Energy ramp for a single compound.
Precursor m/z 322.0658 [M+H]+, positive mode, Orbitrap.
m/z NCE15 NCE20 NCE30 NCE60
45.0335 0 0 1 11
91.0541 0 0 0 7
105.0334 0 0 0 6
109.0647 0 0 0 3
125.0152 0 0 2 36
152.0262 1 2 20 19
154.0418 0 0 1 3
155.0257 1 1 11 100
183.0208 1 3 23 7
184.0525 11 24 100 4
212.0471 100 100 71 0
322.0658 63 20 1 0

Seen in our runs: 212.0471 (C10H11ClNO2+) tops the low-energy scan, 155.0257 (C8H8ClO+) tops the high-energy scan.
{"formula": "C16H16ClNO2S", "name": "clopidogrel", "smiles": "C(C(=O)OC)(c1ccccc1Cl)N1CCc2sccc2C1"}
